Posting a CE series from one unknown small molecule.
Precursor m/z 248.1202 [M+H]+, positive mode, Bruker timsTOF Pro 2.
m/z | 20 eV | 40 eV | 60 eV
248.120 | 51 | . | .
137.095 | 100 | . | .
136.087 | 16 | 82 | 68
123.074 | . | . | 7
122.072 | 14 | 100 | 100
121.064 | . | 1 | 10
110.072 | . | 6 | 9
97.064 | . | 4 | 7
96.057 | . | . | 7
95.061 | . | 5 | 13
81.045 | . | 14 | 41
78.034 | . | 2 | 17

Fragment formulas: 136.087 C7H10N3+; 122.072 C6H8N3+. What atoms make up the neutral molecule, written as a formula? C13H14FN3O. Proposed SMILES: Cn1c(COc2cccc(F)c2)nnc1C1CC1. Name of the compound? 3-cyclopropyl-5-[(3-fluorophenoxy)methyl]-4-methyl-4H-1,2,4-triazole.
